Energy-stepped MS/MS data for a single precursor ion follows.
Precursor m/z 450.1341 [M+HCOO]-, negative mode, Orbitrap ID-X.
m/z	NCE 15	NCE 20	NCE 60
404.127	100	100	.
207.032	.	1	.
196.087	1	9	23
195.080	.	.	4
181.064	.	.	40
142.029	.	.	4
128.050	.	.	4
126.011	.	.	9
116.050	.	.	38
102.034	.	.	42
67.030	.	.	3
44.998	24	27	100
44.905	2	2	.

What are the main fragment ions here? 404.127 C22H19ClN5O-; 196.087 C12H10N3-; 116.050 C8H6N-; 102.034 C7H4N-
Top-ranked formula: C22H20ClN5O
What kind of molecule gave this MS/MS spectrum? Piperazines
In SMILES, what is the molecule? C1C(=O)N(c2cccc(Cl)c2)CCN1Cc1cncn1Cc1ccc(C#N)cc1
